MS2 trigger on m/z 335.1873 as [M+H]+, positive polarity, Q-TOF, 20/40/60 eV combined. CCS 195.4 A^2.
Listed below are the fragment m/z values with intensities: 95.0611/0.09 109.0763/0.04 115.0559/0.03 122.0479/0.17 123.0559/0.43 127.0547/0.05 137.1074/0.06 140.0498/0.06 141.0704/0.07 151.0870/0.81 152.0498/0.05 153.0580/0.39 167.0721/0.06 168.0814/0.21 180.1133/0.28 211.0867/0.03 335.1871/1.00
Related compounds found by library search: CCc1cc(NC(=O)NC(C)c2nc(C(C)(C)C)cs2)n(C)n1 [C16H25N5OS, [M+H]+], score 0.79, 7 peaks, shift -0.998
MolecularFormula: C20H22N4O
Fragment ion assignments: 180.1133 C9H14N3O+; 168.0814 C12H10N+; 153.0580 C11H7N+; 151.0870 C8H11N2O+; 123.0559 C6H7N2O+
Give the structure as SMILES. C1(c2ccc(C#N)cc2)=CCN(C(=O)c2c(C)nn(CC)c2C)CC1
